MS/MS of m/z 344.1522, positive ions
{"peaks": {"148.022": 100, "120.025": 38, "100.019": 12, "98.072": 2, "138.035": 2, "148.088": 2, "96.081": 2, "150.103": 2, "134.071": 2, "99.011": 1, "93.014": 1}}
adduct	[M+H]+
formula	C17H18FN5O2
fragments	120.025 C7H3FN+; 100.019 C7H2N+
smiles	Cn1cnnc1CC1(O)CCCN(C(=O)c2ccc(F)c(C#N)c2)C1
instrument	Bruker timsTOF Pro 2
collision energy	60 eV
ccs	183.3
